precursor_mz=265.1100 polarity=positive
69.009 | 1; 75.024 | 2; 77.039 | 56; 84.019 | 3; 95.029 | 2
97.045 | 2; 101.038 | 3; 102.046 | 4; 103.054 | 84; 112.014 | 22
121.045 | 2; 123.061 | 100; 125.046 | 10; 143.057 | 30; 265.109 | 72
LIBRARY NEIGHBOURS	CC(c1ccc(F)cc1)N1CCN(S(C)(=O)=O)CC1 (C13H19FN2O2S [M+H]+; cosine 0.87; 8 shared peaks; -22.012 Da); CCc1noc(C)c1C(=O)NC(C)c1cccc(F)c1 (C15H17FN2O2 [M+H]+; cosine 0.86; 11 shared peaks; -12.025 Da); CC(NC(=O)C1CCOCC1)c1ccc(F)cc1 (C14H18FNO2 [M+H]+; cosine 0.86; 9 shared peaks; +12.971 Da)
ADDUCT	[M+H]+
CANDIDATE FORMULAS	C12H13FN4O2 (+1.8 ppm), C7H14ClFN8 (+5.0 ppm), C15H12N4O (+6.1 ppm), C13H22Cl2O (-7.8 ppm), C7H16N6O3S (+8.6 ppm); 20 CHNOPSFCl formulas within 10 ppm
FORMULA	C12H13FN4O2
FRAGMENTS	143.057 C4H7N4O2+; 123.061 C8H8F+; 112.014 C3H2N3O2+; 103.054 C8H7+; 77.039 C6H5+
DIAGNOSTIC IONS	77.039 = phenyl
SMILES	CN(CCc1ccccc1F)C(=O)c1nc(=O)[nH][nH]1
INSTRUMENT	Bruker timsTOF Pro 2
COLLISION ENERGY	20/40/60 eV combined
CCS	152.7
